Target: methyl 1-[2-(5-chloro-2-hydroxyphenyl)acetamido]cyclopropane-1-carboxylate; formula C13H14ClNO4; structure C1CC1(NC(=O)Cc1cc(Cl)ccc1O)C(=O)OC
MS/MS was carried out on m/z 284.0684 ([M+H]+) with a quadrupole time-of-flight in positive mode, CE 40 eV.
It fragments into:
224.048 3
141.011 100
116.071 3
113.016 15
77.040 11
Ion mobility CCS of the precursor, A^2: 161.4
